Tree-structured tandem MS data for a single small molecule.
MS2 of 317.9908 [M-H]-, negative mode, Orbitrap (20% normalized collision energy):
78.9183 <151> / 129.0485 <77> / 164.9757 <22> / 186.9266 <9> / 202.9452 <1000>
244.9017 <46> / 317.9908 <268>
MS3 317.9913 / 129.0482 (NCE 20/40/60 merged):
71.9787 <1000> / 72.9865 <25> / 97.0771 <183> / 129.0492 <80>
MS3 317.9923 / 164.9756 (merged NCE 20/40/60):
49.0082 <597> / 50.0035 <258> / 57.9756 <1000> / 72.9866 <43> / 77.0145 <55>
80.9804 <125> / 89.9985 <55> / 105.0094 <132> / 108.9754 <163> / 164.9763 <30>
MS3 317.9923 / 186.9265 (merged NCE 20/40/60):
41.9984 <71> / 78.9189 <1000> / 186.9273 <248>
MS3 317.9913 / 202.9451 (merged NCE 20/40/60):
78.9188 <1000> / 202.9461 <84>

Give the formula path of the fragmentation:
C10H13BrN3O2S-, minus C5H4BrNO2 gives C5H9N2S-
C10H13BrN3O2S-, minus C4H12BrN gives C6HN2O2S-
C10H13BrN3O2S-, minus C5H11N2S gives C5H2BrNO2-
C10H13BrN3O2S-, minus C5H9NS gives C5H4BrN2O2-
1. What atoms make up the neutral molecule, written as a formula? C10H14BrN3O2S
2. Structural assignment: CC(C)CNC(=S)NNC(=O)c1ccc(Br)o1
